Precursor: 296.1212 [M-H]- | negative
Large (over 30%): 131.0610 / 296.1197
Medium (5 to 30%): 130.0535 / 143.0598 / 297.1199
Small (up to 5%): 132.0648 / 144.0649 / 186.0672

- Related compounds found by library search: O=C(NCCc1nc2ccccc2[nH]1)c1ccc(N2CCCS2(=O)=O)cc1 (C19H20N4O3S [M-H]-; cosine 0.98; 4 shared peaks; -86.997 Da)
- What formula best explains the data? C17H16FN3O
- Predicted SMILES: Cc1ccc(F)cc1C(=O)NCCc1nc2ccccc2[nH]1
- MS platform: Bruker timsTOF Pro 2
- Collision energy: 20/40/60 eV combined
